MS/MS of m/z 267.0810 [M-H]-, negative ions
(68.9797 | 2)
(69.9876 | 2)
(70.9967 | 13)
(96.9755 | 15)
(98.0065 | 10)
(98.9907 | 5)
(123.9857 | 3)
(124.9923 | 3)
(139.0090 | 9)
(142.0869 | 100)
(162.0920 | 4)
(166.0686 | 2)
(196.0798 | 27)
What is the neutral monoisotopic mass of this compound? 268.0882
Formula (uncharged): C12H16N2O3S
Precursor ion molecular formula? C12H15N2O3S-
Annotate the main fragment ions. 142.0869 C7H12NO2-, 139.0090 C6H5NOS-, 124.9923 C5H3NOS-, 98.0065 C4H4NS-
Molecular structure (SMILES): O=C(O)CC1CCN(C(=O)Cc2cscn2)CC1
Identify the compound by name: 2-{1-[2-(1,3-thiazol-4-yl)acetyl]piperidin-4-yl}acetic acid
Instrument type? Bruker timsTOF Pro 2
Energy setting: 40 eV
CCS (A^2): 163.9
